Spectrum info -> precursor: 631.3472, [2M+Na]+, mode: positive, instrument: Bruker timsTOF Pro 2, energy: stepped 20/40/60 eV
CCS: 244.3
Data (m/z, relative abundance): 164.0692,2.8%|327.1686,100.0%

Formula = C17H24N2O3
Rdbe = 7
Smiles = Cc1ccccc1CN(C)C(=O)CN1CCCC(C(=O)O)C1
Name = 1-({methyl[(2-methylphenyl)methyl]carbamoyl}methyl)piperidine-3-carboxylic acid
